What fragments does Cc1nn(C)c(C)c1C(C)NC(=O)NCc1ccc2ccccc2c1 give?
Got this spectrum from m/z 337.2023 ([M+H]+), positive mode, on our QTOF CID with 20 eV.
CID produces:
111.093:68[C6H11N2+] 137.108:100[C8H13N2+] 180.114:6[C9H14N3O+] 337.203:74[C20H25N4O+]
